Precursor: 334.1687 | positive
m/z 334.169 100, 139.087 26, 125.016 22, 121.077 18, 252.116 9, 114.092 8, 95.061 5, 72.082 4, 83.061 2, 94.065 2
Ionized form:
[M+H]+
So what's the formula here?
C18H24ClN3O
Any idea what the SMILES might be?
Cc1cnn(CC2CN(CCCc3ccc(Cl)cc3)CCO2)c1
Instrument:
Bruker timsTOF Pro 2
Energy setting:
20/40/60 eV combined
Collision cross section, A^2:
172.9
